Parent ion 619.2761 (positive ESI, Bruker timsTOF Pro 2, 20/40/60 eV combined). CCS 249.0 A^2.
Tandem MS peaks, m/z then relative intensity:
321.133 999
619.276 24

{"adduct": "[2M+Na]+", "formula": "C16H18N4O2"}
